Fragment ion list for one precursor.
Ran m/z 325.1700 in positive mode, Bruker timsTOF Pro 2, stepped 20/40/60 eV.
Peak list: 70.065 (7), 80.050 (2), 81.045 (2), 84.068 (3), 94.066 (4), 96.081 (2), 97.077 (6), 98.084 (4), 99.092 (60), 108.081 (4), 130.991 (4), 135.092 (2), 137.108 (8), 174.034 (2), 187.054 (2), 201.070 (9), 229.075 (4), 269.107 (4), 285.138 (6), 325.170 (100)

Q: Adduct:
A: [M+H]+
Q: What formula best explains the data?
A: C15H24N4O2S
Q: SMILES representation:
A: C#CCCN1CCN(S(=O)(=O)c2cn(C(C)CC)cn2)CC1
